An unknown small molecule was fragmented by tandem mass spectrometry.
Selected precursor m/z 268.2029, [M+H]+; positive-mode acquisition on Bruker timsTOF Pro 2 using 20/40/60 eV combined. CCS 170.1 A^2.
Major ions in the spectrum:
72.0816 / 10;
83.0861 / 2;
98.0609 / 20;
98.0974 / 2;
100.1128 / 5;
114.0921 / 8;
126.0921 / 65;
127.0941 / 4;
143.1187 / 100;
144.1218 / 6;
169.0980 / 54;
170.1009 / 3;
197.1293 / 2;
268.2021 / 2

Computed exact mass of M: 267.1947. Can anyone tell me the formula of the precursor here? C14H26N3O2+. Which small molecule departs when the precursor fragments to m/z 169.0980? C6H13N. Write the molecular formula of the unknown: C14H25N3O2. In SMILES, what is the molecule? O=C(NCCC(=O)N1CCCC1)NC1CCCCC1.
